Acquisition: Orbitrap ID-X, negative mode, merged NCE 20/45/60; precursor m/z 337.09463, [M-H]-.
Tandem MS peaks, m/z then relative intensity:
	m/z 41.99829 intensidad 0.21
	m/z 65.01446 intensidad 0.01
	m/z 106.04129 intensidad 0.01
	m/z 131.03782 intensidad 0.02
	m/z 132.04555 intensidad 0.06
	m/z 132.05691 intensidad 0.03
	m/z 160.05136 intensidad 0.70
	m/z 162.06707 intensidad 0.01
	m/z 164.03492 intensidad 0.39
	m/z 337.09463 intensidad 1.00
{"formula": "C17H14N4O4", "smiles": "O=C(c1ccc2c(c1)OCO2)N1CCc2nc3cc[nH]n3c(=O)c2C1"}
